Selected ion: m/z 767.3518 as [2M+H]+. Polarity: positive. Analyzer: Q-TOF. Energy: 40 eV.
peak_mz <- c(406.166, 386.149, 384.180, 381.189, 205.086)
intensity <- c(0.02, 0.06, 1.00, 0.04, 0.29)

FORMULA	C22H25NO5
SMILES	CN(CC1COc2ccccc2O1)C(=O)c1ccc(OCC2CCCO2)cc1
